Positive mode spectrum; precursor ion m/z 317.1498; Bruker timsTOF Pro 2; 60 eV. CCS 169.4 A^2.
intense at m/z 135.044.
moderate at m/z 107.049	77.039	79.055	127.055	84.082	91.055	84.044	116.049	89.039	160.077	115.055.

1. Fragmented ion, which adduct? [M+H]+
2. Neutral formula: C17H20N2O4
3. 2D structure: O=C(O)c1cccc(CNC(=O)C2CC(=O)N(CC3CC3)C2)c1
